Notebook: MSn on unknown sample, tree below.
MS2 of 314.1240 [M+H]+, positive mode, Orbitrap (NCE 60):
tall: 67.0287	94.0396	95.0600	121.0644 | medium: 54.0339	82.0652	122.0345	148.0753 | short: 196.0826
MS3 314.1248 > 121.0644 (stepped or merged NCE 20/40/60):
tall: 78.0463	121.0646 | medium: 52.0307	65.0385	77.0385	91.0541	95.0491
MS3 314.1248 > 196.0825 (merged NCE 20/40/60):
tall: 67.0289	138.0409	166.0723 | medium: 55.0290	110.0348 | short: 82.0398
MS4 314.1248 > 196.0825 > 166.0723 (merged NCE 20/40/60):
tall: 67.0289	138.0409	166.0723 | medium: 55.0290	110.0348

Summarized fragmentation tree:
C15H16N5O3+ -(C7H7N5O2)-> C8H9O+
{"formula": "C15H15N5O3", "smiles": "c12ncn(CC(=O)c3ccc(OC)cc3)c(=O)c1nnn2CC"}
